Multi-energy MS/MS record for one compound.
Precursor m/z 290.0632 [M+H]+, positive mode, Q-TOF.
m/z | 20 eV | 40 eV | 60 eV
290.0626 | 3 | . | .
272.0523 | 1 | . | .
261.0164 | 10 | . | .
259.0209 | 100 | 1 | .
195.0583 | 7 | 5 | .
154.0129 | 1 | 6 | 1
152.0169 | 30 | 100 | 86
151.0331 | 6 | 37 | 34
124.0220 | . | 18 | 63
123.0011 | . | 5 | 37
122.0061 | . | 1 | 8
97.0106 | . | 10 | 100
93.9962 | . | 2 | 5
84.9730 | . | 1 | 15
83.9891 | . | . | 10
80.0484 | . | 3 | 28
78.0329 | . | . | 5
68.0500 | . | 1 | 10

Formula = C10H15N3O3S2
Smiles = CNS(=O)(=O)CCNC(=O)c1csc(C2CC2)n1
